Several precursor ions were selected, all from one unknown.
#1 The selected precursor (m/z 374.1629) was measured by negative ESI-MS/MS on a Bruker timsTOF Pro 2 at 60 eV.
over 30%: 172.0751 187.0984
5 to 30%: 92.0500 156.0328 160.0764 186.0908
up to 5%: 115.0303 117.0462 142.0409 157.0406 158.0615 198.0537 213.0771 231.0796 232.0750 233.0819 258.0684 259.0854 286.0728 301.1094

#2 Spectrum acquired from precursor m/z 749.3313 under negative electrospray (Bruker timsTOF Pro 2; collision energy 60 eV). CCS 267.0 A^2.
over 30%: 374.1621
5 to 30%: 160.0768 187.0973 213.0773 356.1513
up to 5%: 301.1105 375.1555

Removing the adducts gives 375.1702 from 374.1629 as [M-H]-, 375.1693 from 749.3313 as [2M-H]-.
Formula: C21H21N5O2
Fragments: from the [2M-H]- precursor, 374.1621 C21H20N5O2-; 356.1513 C21H18N5O-; 213.0773 C11H9N4O-; 160.0768 C10H10NO-
Name: 4-cyclopropaneamido-N-[2-(3-ethyl-1H-1,2,4-triazol-5-yl)phenyl]benzamide
Smiles: CCc1n[nH]c(-c2ccccc2NC(=O)c2ccc(NC(=O)C3CC3)cc2)n1
